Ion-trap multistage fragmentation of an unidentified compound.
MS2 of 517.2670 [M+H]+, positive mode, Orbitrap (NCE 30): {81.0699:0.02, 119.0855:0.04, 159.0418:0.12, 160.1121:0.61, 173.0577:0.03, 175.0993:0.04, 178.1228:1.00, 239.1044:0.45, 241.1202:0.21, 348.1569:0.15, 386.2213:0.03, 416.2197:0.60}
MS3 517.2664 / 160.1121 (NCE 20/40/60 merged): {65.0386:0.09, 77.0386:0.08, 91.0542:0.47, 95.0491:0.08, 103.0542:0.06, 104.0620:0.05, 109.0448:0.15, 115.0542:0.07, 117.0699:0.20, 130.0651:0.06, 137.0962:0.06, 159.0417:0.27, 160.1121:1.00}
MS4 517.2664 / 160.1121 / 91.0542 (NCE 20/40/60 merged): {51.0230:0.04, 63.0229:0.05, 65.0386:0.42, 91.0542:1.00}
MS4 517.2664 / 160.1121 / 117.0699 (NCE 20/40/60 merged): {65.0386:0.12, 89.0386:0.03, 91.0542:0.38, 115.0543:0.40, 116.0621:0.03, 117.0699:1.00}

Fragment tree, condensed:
C29H36F3N2O3+, minus C18H22F3NO3 gives C11H14N+, minus C2H5N gives C9H9+
FORMULA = C29H35F3N2O3
NAME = Siponimod
SMILES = CCc1cc(C(C)=NOCc2ccc(C3CCCCC3)c(C(F)(F)F)c2)ccc1CN1CC(C(=O)O)C1
